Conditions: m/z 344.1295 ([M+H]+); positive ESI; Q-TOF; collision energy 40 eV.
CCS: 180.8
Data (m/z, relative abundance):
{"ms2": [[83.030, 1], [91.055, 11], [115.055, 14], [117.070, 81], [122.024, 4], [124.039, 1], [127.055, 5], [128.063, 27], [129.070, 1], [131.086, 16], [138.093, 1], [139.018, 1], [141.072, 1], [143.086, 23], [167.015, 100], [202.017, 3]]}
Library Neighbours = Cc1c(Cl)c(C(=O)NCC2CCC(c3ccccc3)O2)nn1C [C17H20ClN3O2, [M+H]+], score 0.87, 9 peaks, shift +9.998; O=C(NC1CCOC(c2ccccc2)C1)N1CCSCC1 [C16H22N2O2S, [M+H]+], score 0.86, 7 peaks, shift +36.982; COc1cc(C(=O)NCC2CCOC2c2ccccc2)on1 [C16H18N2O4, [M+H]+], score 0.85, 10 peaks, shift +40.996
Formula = C19H18FNO4
Fragments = 167.015 C8H4FO3+, 128.063 C10H8+, 117.070 C9H9+
Smiles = O=C(O)c1ccc(C(=O)NC2CCOC(c3ccccc3)C2)c(F)c1
